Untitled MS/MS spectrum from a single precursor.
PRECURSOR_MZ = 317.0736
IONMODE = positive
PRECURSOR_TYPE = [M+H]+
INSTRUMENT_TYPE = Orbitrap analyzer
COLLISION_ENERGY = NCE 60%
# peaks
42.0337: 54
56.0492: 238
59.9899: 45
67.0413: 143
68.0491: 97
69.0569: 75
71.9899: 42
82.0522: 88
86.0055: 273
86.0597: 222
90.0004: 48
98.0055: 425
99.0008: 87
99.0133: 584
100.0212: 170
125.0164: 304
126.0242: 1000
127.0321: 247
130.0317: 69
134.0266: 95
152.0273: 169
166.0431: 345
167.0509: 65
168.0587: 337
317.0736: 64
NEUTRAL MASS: 316.0664
PRECURSOR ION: C11H17N4O3S2+
FRAGMENTS: 168.0587 C7H10N3S+, 166.0431 C7H8N3S+, 86.0055 C3H4NS+
FORMULA: C11H16N4O3S2
RDBE: 6
SMILES: CCc1nc2sc(C)nn2c1S(=O)(=O)N1CCOCC1
NAME: 4-({6-ETHYL-2-METHYLIMIDAZO[2,1-B][1,3,4]THIADIAZOL-5-YL}SULFONYL)MORPHOLINE
